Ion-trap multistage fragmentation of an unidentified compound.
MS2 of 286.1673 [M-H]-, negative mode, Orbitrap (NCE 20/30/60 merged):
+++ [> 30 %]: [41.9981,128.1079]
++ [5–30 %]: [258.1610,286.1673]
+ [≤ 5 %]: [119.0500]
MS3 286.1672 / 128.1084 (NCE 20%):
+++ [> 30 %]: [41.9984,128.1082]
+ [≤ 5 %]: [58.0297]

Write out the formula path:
C15H20N5O-, minus C8H6N4 gives C7H14NO-
Question: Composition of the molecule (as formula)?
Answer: C15H21N5O
Question: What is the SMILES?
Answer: CCCC(C)CC(=O)NCc1ccc(-c2nn[nH]n2)cc1
